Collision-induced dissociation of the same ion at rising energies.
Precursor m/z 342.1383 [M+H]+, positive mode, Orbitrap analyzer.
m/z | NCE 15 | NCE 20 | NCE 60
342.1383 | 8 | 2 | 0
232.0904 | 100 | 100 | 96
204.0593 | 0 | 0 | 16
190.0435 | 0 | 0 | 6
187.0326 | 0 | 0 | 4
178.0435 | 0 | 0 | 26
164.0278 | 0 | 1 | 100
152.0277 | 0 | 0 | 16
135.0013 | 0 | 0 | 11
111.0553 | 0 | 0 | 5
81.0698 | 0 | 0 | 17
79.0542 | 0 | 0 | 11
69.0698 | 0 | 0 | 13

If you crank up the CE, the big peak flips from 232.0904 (C12H14N3S+) to 164.0278 (C7H6N3S+).
fragments	232.0904 C12H14N3S+; 204.0593 C10H10N3S+; 178.0435 C8H8N3S+; 164.0278 C7H6N3S+; 152.0277 C6H6N3S+; 135.0013 C6H3N2S+; 81.0698 C6H9+; 79.0542 C6H7+
formula	C17H19N5OS
smiles	Cc1ccc(OCC2CCN(c3ncnc4sccc34)CC2)nn1
